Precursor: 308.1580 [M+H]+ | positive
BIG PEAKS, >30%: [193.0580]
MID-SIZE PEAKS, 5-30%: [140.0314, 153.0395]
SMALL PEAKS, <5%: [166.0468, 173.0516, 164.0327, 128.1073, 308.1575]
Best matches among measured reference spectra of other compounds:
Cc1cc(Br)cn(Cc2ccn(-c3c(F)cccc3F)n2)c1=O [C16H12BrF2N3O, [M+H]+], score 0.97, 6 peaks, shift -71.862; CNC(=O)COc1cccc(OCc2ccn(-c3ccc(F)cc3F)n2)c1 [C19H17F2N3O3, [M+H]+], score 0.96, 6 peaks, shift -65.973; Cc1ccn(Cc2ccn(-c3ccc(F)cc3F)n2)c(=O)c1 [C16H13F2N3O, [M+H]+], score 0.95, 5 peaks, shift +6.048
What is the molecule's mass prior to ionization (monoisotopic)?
307.1496
Formulas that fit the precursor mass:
C13H20F3N3O2 (-0.1 ppm), C8H21ClF3N7 (+2.7 ppm), C16H19F2N3O (+3.6 ppm), C11H19F6N3 (+7.8 ppm), C15H27ClFNS (-9.6 ppm); 22 CHNOPSFCl formulas within 10 ppm
Empirical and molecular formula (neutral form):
C16H19F2N3O
What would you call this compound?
(1-{[1-(2,6-difluorophenyl)-1H-pyrazol-3-yl]methyl}piperidin-3-yl)methanol
Connectivity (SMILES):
OCC1CCCN(Cc2ccn(-c3c(F)cccc3F)n2)C1
Which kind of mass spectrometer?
Bruker timsTOF Pro 2
Energy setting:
40 eV
Collision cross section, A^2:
169.5
